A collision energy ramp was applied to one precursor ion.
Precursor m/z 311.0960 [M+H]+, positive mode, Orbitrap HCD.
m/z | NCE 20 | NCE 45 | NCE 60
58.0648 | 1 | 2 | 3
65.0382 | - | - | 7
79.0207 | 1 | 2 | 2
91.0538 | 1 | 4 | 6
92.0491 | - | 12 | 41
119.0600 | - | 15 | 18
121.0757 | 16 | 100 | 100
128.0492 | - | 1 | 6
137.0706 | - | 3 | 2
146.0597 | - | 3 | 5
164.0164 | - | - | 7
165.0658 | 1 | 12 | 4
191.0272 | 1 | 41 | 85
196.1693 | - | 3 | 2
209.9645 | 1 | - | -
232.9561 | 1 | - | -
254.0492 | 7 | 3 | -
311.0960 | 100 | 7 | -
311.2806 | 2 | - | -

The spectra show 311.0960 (C16H15N4OS+) as the strongest signal at low energy, with 121.0757 (C7H9N2+) taking its place at high energy.
Annotate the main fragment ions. 191.0272 C9H7N2OS+, 121.0757 C7H9N2+, 119.0600 C7H7N2+
Candidate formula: C16H14N4OS
SMILES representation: Cc1cccc2sc(NC(=O)c3cc4c(nn3)CCC4)nc12
